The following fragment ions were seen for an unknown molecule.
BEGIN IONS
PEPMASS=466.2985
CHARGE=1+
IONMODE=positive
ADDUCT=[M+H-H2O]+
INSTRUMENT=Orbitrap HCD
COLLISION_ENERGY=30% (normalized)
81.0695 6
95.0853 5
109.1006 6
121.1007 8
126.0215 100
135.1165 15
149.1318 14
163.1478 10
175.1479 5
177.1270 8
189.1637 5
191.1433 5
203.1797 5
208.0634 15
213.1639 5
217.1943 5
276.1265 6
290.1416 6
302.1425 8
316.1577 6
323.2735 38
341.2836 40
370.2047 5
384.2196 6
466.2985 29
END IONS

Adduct [M+H-H2O]+ -> M = 466.2985 + 17.0033 = 483.3018 Da
Mass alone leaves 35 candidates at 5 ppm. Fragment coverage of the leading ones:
C26H45NO5S -0.1 ppm, 100%
C29H42ClN3O +0.3 ppm, 100%
C24H39F2N5O3 -0.6 ppm, 100%
C28H42N3O2P +0.7 ppm, 100%
Fragment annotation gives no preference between C26H45NO5S and C29H42ClN3O; C26H45NO5S is the formula (-0.1 ppm, RDBE 5).
So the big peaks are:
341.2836 C24H37O+, loss of C2H7NO3S
323.2735 C24H35+, loss of C2H9NO4S
208.0634 C7H14NO4S+, loss of C19H30
135.1165 C10H15+, loss of C16H29NO4S
126.0215 C2H8NO3S+, loss of C24H36O
Q: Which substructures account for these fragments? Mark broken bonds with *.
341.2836 *C(=O)CCC(C)C1CCC2C3CCC4CC(*)CCC4(C)C3CCC12C
208.0634 *C(C)CCC(=O)NCCS(=O)(=O)O
126.0215 *NCCS(=O)(=O)O
Annotated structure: Taurolithocholic acid (C26H45NO5S), CC(CCC(=O)NCCS(=O)(=O)O)C1CCC2C3CCC4CC(O)CCC4(C)C3CCC12C
Natural-product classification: Terpenoids / Steroids
Organism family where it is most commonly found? Hominidae
